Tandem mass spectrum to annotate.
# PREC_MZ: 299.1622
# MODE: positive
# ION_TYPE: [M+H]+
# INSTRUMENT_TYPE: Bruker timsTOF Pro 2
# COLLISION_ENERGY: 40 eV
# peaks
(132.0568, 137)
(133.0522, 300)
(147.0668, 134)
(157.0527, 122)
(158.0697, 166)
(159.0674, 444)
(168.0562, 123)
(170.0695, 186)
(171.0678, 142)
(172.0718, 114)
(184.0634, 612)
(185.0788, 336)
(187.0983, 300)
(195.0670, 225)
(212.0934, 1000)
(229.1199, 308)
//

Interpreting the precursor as [M+H]+ gives M = 299.1622 - 1.0073, i.e. 298.1549 Da.
The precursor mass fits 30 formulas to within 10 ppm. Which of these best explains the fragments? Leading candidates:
C15H18N6O +2.4 ppm, 83%
C11H23FN2O6 +3.0 ppm, 62%
C14H22N2O5 +6.9 ppm, 59%
C15H18N6O explains the most fragment signal, so it is taken as the formula (+2.4 ppm, 10 rings plus double bonds).
Subformula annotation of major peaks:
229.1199 C11H13N6+, loss of C4H6O
212.0934 C11H10N5+, loss of C4H9NO
187.0983 C10H11N4+, loss of C5H8N2O
171.0678 C9H7N4+, loss of C6H12N2O
159.0674 C8H7N4+, loss of C7H12N2O
133.0522 C6H5N4+, loss of C9H14N2O
132.0568 C7H6N3+, loss of C8H13N3O
Here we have 3-{3-[5-(propan-2-yl)-1,2,4-oxadiazol-3-yl]piperidin-1-yl}pyrazine-2-carbonitrile, C15H18N6O, whose SMILES is CC(C)c1nc(C2CCCN(c3nccnc3C#N)C2)no1.
